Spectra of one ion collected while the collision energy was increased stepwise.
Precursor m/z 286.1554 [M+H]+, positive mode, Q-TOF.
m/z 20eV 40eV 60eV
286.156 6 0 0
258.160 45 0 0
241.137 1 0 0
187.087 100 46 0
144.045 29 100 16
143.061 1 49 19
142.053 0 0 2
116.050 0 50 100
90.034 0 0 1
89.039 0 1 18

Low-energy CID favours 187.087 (C11H11N2O+), whereas high-energy CID favours 116.050 (C8H6N+).
Question: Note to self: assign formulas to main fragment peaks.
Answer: 258.160 C15H20N3O+; 187.087 C11H11N2O+; 144.045 C9H6NO+; 143.061 C9H7N2+; 116.050 C8H6N+
Question: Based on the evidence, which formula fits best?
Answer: C16H19N3O2
Question: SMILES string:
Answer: C1CNC(=O)C(C(C)C)N1C(=O)c1cccc2cc[nH]c12
